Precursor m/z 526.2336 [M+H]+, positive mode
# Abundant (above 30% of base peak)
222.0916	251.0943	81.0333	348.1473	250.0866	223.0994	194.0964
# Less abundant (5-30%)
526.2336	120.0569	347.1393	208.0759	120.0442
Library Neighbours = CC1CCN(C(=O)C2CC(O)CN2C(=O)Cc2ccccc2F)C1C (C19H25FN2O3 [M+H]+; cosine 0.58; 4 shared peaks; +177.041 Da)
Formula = C31H31N3O5
Fragments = 251.0943 C16H13NO2+, 250.0866 C16H12NO2+, 223.0994 C15H13NO+, 222.0916 C15H12NO+, 81.0333 C5H5O+
Smiles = COc1ccc(C2Nc3ccccc3C(=O)N2Cc2ccco2)cc1COc1c(C)cc(NC(C)=O)cc1C
Instrument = Orbitrap ID-X
Collision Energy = stepped or merged NCE 20/30/60
